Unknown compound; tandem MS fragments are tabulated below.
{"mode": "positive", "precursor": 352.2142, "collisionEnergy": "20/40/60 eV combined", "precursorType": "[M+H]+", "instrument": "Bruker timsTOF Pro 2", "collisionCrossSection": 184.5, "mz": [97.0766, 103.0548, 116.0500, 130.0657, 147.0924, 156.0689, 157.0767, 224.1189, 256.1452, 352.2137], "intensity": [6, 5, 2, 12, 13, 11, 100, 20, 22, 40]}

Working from [M+H]+: M = 352.2142 - 1.0073 = 351.2069 Da.
At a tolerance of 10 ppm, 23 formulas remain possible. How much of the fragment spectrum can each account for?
C17H26FN5O2 -0.4 ppm, 78%
C18H30N3O2P -1.8 ppm, 78%
C20H25N5O +2.9 ppm, 100%
C12H29N7O3S +4.7 ppm, 25%
C17H29N5OS -6.7 ppm, 78%
With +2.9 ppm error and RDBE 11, C20H25N5O fits the fragments better than the alternatives.
Fragment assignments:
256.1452 C15H18N3O+, loss of C5H8N2
224.1189 C14H14N3+, loss of C6H12N2O
157.0767 C10H9N2+, loss of C10H17N3O
156.0689 C10H8N2+, loss of C10H18N3O
147.0924 C9H11N2+, loss of C11H15N3O
130.0657 C9H8N+, loss of C11H18N4O
97.0766 C5H9N2+, loss of C15H17N3O
ID: COC1CC(c2nc(C)c(C)[nH]2)N(Cc2nccn2-c2ccccc2)C1  FORMULA: C20H25N5O
Note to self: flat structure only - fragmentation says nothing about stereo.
